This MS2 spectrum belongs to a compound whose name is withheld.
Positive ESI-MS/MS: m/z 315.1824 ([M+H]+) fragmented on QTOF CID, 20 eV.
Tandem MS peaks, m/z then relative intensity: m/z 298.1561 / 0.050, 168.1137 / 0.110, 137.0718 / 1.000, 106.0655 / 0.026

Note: [M+H]+ assumed; M = 315.1824 - 1.0073 = 314.1751 Da.
10 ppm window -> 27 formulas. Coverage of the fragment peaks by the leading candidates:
C10H22N10S +0.5 ppm, 100%
C14H23FN4O3 -0.9 ppm, 100%
C17H22N4O2 +2.7 ppm, 100%
C12H23ClN8 +5.4 ppm, 100%
No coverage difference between C17H22N4O2 and C10H22N10S was observed; formula = C17H22N4O2 (+2.7 ppm, RDBE 9).
MS2 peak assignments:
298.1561 C17H20N3O2+, loss of ammonia (H3N)
168.1137 C8H14N3O+, loss of C9H9NO
137.0718 C7H9N2O+, loss of C10H14N2O
Result: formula C17H22N4O2, SMILES Cc1nn(C)c(C)c1C(=O)N(C)C(CC(N)=O)c1ccccc1
